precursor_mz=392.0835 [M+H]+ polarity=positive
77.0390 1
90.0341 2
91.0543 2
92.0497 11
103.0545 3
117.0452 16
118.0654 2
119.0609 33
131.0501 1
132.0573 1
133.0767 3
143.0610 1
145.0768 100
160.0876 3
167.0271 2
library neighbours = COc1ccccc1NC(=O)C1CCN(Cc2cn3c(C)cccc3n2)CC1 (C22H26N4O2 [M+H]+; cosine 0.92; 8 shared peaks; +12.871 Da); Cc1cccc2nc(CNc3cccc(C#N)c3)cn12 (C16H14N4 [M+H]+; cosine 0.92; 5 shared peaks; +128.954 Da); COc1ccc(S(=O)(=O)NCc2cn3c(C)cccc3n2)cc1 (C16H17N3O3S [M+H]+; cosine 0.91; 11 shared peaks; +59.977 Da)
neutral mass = 391.0757
formula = C18H18ClN3O3S
smiles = Cc1cccc2nc(CNS(=O)(=O)c3cc(Cl)c4c(c3)CC(C)O4)cn12
name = 7-chloro-2-methyl-N-({5-methylimidazo[1,2-a]pyridin-2-yl}methyl)-2,3-dihydro-1-benzofuran-5-sulfonamide
instrument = Bruker timsTOF Pro 2
collision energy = 60 eV
ccs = 197.3
